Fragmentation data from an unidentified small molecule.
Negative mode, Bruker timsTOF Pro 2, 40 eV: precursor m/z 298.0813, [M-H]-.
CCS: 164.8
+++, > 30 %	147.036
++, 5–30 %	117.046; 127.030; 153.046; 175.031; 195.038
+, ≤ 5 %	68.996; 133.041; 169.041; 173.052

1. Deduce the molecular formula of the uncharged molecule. C13H12F3N3O2
2. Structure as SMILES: Cc1cc(C(=O)Nc2ccccc2NCC(F)(F)F)on1
